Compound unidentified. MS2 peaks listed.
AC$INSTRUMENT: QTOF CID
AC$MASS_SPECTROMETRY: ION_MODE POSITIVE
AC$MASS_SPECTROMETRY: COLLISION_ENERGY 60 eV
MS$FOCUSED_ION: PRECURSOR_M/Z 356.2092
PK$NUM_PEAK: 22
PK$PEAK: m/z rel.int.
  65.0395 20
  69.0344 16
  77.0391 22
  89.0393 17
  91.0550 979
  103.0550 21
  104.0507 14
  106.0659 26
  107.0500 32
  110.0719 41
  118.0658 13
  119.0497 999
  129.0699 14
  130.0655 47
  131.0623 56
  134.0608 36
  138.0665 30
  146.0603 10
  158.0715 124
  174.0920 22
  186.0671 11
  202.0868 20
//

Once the [M+H]+ adduct is accounted for, M = 356.2092 - 1.0073 = 355.2019 Da.
With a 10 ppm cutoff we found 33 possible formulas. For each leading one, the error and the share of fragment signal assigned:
C19H25N5O2 +3.1 ppm, 100%
C16H29N5O2S -6.4 ppm, 99%
C14H23F2N9 -7.1 ppm, 99%
C24H25N3 -8.2 ppm, 94%
C17H24F3N5 +10.0 ppm, 99%
The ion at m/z 202.0868 discriminates the candidates: C19H25N5O2 gives C12H12NO2+, while C14H23F2N9 offers no subformula.
Most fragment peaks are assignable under C19H25N5O2, so it is kept (+3.1 ppm, RDBE 10).
So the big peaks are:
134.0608 C8H8NO+, loss of C11H18N4O
131.0623 C8H7N2+, loss of C11H19N3O2
130.0655 C9H8N+, loss of C10H18N4O2
119.0497 C8H7O+, loss of C11H19N5O
110.0719 C5H8N3+, loss of C14H18N2O2
107.0500 C7H7O+, loss of C12H19N5O
91.0550 C7H7+, loss of C12H19N5O2; benzyl/tropylium
Annotated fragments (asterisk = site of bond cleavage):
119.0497 *Cc1cccc(C(*)=O)c1
110.0719 *CCCn1cncn1
107.0500 *C(=O)c1cccc(*)c1
91.0550 *Cc1cccc(*)c1
All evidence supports C19H25N5O2 with the connectivity O=C(CCCn1cncn1)NCc1cccc(C(=O)N2CCCCC2)c1.
